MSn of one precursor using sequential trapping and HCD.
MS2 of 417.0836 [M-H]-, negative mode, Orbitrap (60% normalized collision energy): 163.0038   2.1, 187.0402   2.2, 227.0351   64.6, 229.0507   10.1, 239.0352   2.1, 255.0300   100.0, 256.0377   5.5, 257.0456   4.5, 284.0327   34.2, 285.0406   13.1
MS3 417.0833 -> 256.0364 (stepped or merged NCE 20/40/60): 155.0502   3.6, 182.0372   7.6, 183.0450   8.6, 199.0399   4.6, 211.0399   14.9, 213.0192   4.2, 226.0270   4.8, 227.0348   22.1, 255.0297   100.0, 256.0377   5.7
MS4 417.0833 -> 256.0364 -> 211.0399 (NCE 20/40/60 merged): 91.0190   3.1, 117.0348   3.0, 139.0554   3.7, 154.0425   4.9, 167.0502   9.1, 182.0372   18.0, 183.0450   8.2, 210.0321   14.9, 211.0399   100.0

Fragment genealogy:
C20H17O10- -(C6H9O5)-> C14H8O5- -(CHO2)-> C13H7O3-
FORMULA: C20H18O10
CLASS: Phenylpropanoids and polyketides > Flavonoids > Flavonoid glycosides
NP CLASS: Shikimates and Phenylpropanoids; Flavonoids
SMILES: O=c1c(OC2OC(CO)C(O)C2O)c(-c2ccc(O)cc2)oc2cc(O)cc(O)c12
NAME: Juglanin
REPORTED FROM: Rosa gallica, Polygonum aviculare, among others
